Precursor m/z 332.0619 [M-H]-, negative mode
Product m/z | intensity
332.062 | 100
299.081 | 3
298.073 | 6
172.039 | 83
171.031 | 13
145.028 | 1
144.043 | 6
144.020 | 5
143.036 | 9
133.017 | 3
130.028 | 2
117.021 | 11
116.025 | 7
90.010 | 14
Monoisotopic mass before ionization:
333.0684
Candidate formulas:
C9H13ClFN9S (+1.4 ppm), C14H18ClFNO3P (-1.5 ppm), C17H11N5OS (+2.2 ppm), C16H16ClN3OS (-3.3 ppm), C9H21ClN3O4PS (+3.9 ppm); 75 CHNOPSFCl formulas within 10 ppm
Based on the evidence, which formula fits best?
C17H11N5OS
Which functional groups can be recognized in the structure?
nitrile; thioether; benzene ring; pyridine; pyrazole; pyrimidine
Identify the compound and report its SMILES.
N#Cc1cnn2c(O)cc(CSc3ccnc4ccccc34)nc12
Proposed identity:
7-hydroxy-5-[(quinolin-4-ylsulfanyl)methyl]pyrazolo[1,5-a]pyrimidine-3-carbonitrile
Instrument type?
Bruker timsTOF Pro 2
Energy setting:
stepped 20/40/60 eV
CCS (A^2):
177.8
